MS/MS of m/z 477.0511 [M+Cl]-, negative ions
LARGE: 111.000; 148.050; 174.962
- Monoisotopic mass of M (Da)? 442.0817
- Formula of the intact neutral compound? C21H21ClF2O4S
- Assigned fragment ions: 174.962 C6H4ClO2S-; 111.000 C6H4Cl-
- Chemotaxonomic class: Fatty Acyls / Fatty acids and conjugates
- Functional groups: carboxylic acid; sulfone; benzene ring; aryl fluoride; aryl chloride
- Structure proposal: C1(CCC(=O)O)CCC(c2cc(F)ccc2F)(S(=O)(=O)c2ccc(Cl)cc2)CC1
- Which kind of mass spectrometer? Orbitrap ID-X
- CE: NCE 60
